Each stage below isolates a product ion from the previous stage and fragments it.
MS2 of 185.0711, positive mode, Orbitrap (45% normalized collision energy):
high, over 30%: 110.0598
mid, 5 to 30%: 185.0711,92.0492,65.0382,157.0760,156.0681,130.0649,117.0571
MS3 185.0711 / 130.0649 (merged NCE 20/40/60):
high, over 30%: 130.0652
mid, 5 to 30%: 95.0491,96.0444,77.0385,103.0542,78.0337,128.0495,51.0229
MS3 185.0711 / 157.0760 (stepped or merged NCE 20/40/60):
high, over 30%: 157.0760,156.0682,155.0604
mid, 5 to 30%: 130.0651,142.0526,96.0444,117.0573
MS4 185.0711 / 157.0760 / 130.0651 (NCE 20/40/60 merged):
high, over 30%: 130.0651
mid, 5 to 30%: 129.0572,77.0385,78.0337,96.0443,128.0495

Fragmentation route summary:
C11H9N2O+, minus C2HNO gives C9H8N+
C11H9N2O+, minus CO gives C10H9N2+, minus CHN gives C9H8N+
- Ion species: [M+H-H2O]+
- Which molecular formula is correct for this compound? C11H10N2O2
- In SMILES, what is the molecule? O=C(O)c1cccn1Cc1ccccn1
